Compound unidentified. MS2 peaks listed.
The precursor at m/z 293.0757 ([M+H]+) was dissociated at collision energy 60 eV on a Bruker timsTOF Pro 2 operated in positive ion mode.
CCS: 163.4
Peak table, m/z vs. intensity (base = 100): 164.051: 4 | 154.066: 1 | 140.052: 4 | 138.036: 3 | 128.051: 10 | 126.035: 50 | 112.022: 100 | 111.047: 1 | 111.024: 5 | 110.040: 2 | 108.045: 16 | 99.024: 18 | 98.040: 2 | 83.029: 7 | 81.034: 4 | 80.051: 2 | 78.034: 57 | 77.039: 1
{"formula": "C14H13FN2O2S", "smiles": "O=C(CCSc1ccccn1)Nc1ccc(O)cc1F", "name": "N-(2-fluoro-4-hydroxyphenyl)-3-(pyridin-2-ylsulfanyl)propanamide"}
